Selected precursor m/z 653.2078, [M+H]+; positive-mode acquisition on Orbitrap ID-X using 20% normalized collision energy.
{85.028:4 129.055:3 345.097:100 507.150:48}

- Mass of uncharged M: 652.2003
- Suggest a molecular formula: C30H36O16
- Which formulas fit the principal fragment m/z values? 507.150 C24H27O12+; 345.097 C18H17O7+; 85.028 C4H5O2+
- Connectivity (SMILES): c1(OC)cc(-c2cc(=O)c3c(O)cc(OC4OC(COC5OC(C)C(O)C(O)C5O)C(O)C(O)C4O)cc3o2)cc(OC)c1OC
